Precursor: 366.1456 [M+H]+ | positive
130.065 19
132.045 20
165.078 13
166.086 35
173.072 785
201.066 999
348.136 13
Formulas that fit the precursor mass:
C20H19N3O4 (+2.1 ppm), C17H23ClF3NO2 (+3.8 ppm), C12H21ClF5N5 (-6.1 ppm), C19H22F2NO2P (+7.4 ppm), C17H29Cl2NOS (+9.9 ppm); 87 CHNOPSFCl formulas within 10 ppm
Candidate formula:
C20H19N3O4
For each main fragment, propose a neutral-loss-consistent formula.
201.066 C11H9N2O2+; 173.072 C10H9N2O+; 166.086 C9H12NO2+
Neutral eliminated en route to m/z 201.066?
C9H11NO2
What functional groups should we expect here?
amide; benzene ring; pyrimidine
Give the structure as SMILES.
O=C(CCc1nc2ccccc2c(=O)[nH]1)Nc1ccc2c(c1)OCCCO2
Identified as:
N-(3,4-dihydro-2H-1,5-benzodioxepin-7-yl)-3-(4-oxo-3,4-dihydroquinazolin-2-yl)propanamide
Instrument:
Bruker timsTOF Pro 2
Which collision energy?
40 eV
Collision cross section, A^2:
193.7
